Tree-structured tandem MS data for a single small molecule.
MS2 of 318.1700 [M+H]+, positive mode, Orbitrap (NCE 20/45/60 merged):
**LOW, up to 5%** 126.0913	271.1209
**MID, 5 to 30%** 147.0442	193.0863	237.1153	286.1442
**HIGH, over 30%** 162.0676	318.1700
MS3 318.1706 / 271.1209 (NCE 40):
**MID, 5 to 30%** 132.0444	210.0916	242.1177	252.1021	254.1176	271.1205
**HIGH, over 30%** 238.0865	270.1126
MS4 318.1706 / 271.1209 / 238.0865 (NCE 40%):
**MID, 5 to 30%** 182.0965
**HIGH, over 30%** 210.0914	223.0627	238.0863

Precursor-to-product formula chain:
C18H24NO4+, minus C2H7O gives C16H17NO3+, minus CH5O gives C15H12NO2+
1. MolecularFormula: C18H23NO4
2. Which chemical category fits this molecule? Benzoquinolines
3. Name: Galanthine
4. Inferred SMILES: COc1cc2c(cc1OC)C1C(O)C(OC)C=C3CCN(C2)C31
5. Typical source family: Amaryllidaceae
